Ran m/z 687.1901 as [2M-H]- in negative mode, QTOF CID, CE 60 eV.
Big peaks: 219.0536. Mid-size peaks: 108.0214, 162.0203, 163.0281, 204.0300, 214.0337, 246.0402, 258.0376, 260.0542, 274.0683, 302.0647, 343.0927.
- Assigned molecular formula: C15H15F3N2O4
- Double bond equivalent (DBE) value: 8
- What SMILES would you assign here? CCc1onc(C)c1NC(=O)c1cc(O)cc(OCC(F)(F)F)c1
